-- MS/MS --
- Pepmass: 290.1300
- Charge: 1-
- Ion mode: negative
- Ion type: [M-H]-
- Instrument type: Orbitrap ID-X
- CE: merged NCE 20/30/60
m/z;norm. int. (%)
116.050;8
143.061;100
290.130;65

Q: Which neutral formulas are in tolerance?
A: C18H17N3O (+0.4 ppm), C10H19ClFN7 (-0.6 ppm), C8H15F2N9O (+1.8 ppm), C10H21N5O3S (+2.6 ppm), C15H18FN3O2 (-3.5 ppm); 9 CHNOPSFCl formulas within 5 ppm
Q: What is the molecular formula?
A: C18H17N3O
Q: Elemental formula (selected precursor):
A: C18H16N3O-
Q: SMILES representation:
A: c12ccccc1cc(NC(=O)CCCc1ccccn1)cn2
